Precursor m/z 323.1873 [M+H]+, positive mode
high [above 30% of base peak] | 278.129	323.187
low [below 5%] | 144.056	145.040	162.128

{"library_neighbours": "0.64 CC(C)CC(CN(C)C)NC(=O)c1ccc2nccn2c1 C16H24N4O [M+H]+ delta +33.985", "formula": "C19H22N4O", "fragments": "278.129 C17H16N3O+; 144.056 C8H6N3+", "smiles": "CN(C)CC(Cc1ccccc1)NC(=O)c1cccc2cn[nH]c12", "instrument": "Bruker timsTOF Pro 2", "collision_energy": "20 eV", "ccs": "180.7"}
